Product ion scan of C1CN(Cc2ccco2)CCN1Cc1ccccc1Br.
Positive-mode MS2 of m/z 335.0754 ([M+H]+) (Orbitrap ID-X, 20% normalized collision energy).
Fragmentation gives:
# m/z|intensità
335.075|1000
81.033|612
253.033|313
166.110|36
267.049|33
